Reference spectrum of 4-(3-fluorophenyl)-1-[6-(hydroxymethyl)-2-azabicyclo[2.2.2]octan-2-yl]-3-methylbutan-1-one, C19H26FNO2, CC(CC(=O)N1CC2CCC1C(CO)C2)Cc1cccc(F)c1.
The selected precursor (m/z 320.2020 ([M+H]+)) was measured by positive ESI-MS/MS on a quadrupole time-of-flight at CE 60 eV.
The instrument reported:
77.039 = 0.10, 79.054 = 0.19, 81.070 = 0.04, 83.030 = 0.08, 91.055 = 0.15, 95.086 = 0.02, 105.070 = 0.05, 107.086 = 0.04, 109.045 = 1.00, 124.112 = 0.10, 146.053 = 0.09, 161.077 = 0.05
CCS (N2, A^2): 174.1
